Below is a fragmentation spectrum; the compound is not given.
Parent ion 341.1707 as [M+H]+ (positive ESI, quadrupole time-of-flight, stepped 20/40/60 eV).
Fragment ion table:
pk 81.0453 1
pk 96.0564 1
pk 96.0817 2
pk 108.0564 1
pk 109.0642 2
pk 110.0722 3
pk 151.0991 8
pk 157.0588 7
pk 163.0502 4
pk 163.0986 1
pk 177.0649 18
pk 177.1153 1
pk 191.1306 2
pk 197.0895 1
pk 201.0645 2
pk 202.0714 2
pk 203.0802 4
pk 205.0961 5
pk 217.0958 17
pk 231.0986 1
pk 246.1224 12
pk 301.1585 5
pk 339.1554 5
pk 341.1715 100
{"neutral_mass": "340.1623", "precursor_ion": "C15H20F3N6+", "fragments": "246.1224 C11H15F3N3+, 217.0958 C10H12F3N2+, 177.0649 C7H8F3N2+, 157.0588 C7H7F2N2+, 151.0991 C7H11N4+", "formula": "C15H19F3N6", "rdbe": "8", "groups": "tertiary amine; aniline nitrogen; piperidine; imidazole; pyrimidine; trifluoromethyl", "smiles": "Cn1cc(C(F)(F)F)nc1C1CCCN(Cc2nccc(N)n2)C1"}
